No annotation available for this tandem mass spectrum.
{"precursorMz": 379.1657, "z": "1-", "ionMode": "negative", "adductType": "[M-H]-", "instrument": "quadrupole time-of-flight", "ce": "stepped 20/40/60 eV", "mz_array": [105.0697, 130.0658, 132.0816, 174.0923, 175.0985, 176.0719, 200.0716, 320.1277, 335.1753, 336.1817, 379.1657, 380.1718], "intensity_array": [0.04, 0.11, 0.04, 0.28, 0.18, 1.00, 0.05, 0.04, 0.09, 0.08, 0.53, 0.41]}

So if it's [M-H]-, the molecule itself is 379.1657 + 1.0073 = 380.1730 Da.
My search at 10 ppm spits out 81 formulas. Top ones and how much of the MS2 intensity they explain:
C17H25ClN6O2 +0.6 ppm, 79%
C16H25N6O3P +1.1 ppm, 79%
C22H24N2O4 -1.7 ppm, 79%
C15H21FN8O3 +2.4 ppm, 79%
Equal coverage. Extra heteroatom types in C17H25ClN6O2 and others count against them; C22H24N2O4 stands (-1.7 ppm, RDBE 12).
Subformula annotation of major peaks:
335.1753 C21H23N2O2-, loss of carbon dioxide (CO2)
200.0716 C12H10NO2-, loss of C10H13NO2
176.0719 C10H10NO2-, loss of C12H13NO2
174.0923 C11H12NO-, loss of C11H11NO3
130.0658 C9H8N-, loss of C13H15NO4
Matched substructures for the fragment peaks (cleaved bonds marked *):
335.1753 *C1Cc2ccccc2CN1C(=O)CC(NC(C)=O)c1ccc(C)cc1
200.0716 *CC(=O)N1Cc2ccccc2CC1C(*)=O
176.0719 *N1Cc2ccccc2CC1C(=O)O
174.0923 *CC(NC(C)=O)c1ccc(C)cc1
Pretty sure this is CC(=O)NC(CC(=O)N1Cc2ccccc2CC1C(=O)O)c1ccc(C)cc1 - formula checks out as C22H24N2O4.
